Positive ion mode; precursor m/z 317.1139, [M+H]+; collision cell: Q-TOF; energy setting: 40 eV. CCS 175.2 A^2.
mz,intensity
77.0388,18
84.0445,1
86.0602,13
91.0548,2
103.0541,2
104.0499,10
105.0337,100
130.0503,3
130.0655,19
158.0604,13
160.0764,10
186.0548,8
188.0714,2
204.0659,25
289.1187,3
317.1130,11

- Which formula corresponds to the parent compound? C16H16N2O5
- Propose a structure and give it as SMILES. n1c(-c2ccccc2)oc(C(=O)N2CCOCC2C(=O)O)c1C
- What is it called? 4-(4-methyl-2-phenyl-1,3-oxazole-5-carbonyl)morpholine-3-carboxylic acid
